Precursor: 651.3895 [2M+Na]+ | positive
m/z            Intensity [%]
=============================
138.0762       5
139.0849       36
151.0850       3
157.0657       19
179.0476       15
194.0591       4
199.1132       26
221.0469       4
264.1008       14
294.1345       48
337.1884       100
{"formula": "C19H26N2O2", "name": "3-methyl-3-(propan-2-yl)-1-{[2-(propan-2-yloxy)naphthalen-1-yl]methyl}urea", "smiles": "CC(C)Oc1ccc2ccccc2c1CNC(=O)N(C)C(C)C", "instrument": "Bruker timsTOF Pro 2", "collision_energy": "60 eV", "ccs": "249.2"}
